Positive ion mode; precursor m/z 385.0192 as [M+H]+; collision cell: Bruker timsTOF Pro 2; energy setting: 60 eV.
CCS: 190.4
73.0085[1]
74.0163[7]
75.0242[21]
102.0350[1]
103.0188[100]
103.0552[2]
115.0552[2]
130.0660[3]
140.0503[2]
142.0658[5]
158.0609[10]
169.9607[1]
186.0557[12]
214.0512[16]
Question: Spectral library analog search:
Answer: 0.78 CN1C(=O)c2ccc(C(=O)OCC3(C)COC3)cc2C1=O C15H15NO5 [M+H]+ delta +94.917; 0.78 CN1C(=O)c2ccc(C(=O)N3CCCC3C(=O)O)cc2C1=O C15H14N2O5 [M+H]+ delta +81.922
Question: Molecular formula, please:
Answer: C18H13BrN2O3
Question: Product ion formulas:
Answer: 214.0512 C12H8NO3+, 186.0557 C11H8NO2+, 158.0609 C10H8NO+, 142.0658 C10H8N+, 130.0660 C9H8N+, 103.0188 C7H3O+, 75.0242 C6H3+, 74.0163 C6H2+
Question: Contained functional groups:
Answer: amide; imide; benzene ring; aryl bromide
Question: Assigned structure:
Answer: C=CCN1C(=O)c2ccc(C(=O)Nc3ccc(Br)cc3)cc2C1=O
